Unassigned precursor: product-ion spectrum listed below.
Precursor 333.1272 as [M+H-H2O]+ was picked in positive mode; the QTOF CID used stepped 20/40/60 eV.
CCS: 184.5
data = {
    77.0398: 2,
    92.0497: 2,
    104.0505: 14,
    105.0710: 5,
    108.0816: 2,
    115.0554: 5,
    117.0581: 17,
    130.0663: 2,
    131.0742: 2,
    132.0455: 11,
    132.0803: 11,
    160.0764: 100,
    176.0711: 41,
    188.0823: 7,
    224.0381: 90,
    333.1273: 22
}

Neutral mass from [M+H-H2O]+: 333.1272 + 17.0033 = 350.1305 Da.
Elemental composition C17H22N2O4S (+1.3 ppm, RDBE 8), picked from 82 formulas within 10 ppm.
Here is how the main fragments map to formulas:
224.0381 C10H10NO3S+, loss of C7H11N
160.0764 C10H10NO+, loss of C7H11NO2S
132.0803 C9H10N+, loss of C8H11NO3S
132.0455 C8H6NO+, loss of C9H15NO2S
117.0581 C8H7N+, loss of C9H14NO3S
115.0554 C9H7+, loss of C8H14N2O3S
104.0505 C7H6N+, loss of C10H15NO3S
Proposed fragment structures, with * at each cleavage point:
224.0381 *S(=O)(=O)c1ccc(N2CCCC2=O)cc1
160.0764 *c1ccc(N2CCCC2=O)cc1
The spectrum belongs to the C17H22N2O4S compound O=C1CCCN1c1ccc(S(=O)(=O)N2CCC(O)(C3CC3)C2)cc1.
